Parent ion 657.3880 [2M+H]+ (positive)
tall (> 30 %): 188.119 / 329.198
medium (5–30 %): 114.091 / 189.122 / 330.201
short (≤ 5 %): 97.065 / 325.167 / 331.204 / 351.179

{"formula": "C18H24N4O2", "fragments": "329.198 C18H25N4O2+; 188.119 C11H14N3+; 114.091 C6H12NO+; 97.065 C6H9O+", "smiles": "n1c(C)cc(C)n1-c1cccc(NC(=O)C(N)C2CCOCC2)c1", "name": "2-amino-N-[3-(3,5-dimethyl-1H-pyrazol-1-yl)phenyl]-2-(oxan-4-yl)acetamide", "instrument": "Bruker timsTOF Pro 2", "collision_energy": "stepped 20/40/60 eV", "ccs": "242.7"}
